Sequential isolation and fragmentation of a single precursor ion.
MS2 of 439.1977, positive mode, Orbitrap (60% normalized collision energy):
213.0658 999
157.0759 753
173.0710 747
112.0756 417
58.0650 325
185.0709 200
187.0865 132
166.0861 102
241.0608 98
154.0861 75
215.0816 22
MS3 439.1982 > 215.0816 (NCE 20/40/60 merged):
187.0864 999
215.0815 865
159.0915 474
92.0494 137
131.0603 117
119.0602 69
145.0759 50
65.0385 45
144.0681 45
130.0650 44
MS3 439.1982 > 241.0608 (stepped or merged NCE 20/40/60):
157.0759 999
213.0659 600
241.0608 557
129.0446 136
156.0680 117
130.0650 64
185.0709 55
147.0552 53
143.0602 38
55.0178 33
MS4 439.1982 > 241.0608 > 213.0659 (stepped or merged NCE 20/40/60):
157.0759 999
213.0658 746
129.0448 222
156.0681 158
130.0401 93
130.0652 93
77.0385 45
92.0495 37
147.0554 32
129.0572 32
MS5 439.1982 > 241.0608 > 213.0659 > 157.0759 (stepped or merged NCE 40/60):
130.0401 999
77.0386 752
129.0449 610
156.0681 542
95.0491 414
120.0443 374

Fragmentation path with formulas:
C23H27N4O5+ -(C11H16N2O3)-> C12H11N2O2+
C23H27N4O5+ -(C10H18N2O2)-> C13H9N2O3+ -(CO)-> C12H9N2O2+ -(C2O2)-> C10H9N2+
Adduct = [M+H]+
Formula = C23H26N4O5
Smiles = CCNC(=O)CCc1nc2ccccc2n(CC(=O)Nc2cc(OC)cc(OC)c2)c1=O
Name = 3-(4-{[(3,5-DIMETHOXYPHENYL)CARBAMOYL]METHYL}-3-OXO-3,4-DIHYDROQUINOXALIN-2-YL)-N-ETHYLPROPANAMIDE
